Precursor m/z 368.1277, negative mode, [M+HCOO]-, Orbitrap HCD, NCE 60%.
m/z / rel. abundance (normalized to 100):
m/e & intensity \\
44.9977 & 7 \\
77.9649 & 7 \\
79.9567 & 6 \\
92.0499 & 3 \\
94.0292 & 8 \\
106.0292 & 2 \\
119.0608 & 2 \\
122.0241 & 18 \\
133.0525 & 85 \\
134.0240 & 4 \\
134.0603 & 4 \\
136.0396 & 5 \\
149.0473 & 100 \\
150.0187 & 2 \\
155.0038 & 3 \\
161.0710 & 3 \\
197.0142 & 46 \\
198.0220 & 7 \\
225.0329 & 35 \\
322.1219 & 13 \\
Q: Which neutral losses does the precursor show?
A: CH2O2 (formic acid from the adduct) to 322.1219
Q: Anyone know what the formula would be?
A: C15H21N3O3S
Q: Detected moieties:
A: amide; tertiary amine; sulfonamide; benzene ring; pyrrolidine
Q: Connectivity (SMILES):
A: O=C(C)Nc1ccc(S(=O)(=O)N2CC(N3CCCC3)C2)cc1
